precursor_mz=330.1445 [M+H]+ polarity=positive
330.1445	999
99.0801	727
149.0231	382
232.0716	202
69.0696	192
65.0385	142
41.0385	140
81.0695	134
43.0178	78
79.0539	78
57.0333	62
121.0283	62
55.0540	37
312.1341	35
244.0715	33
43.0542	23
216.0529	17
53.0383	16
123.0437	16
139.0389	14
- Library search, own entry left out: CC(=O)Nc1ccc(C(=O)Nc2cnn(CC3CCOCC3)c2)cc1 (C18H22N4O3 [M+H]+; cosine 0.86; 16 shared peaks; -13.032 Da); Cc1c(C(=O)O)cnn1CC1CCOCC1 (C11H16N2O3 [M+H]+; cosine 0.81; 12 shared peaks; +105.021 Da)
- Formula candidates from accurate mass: C15H21F2N3OS (-0.4 ppm), C14H23ClF3NO2 (+0.9 ppm), C17H19N3O4 (-1.0 ppm), C10H16FN9O3 (+3.7 ppm), C10H16F5N7 (-4.6 ppm); 23 CHNOPSFCl formulas within 5 ppm
- Which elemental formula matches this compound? C17H19N3O4
- What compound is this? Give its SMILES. O=C(Nc1cnn(CC2CCOCC2)c1)c1ccc2c(c1)OCO2
- Which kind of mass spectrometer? Orbitrap ID-X, MSn scans merged into one pseudo-MS2
- Collision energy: NCE 20/30/40/60 merged
